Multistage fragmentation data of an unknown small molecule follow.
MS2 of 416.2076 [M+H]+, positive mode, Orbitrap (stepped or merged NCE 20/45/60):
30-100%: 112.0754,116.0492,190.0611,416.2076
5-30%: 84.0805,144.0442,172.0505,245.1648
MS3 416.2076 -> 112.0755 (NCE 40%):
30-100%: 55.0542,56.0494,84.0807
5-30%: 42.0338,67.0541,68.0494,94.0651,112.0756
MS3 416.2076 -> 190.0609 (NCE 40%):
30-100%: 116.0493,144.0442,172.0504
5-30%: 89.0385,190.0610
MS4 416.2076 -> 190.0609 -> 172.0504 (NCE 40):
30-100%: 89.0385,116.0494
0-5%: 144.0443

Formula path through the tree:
C24H26N5O2+ -(C18H16N4O)-> C6H10NO+
Formula: C24H25N5O2
Smiles: CC1Cc2ccccc2N1C(=O)C1CCN(C(=O)c2cc(-c3ccncc3)n[nH]2)CC1
Name: 2-METHYL-1-{1-[5-(PYRIDIN-4-YL)-1H-PYRAZOLE-3-CARBONYL]PIPERIDINE-4-CARBONYL}-2,3-DIHYDRO-1H-INDOLE
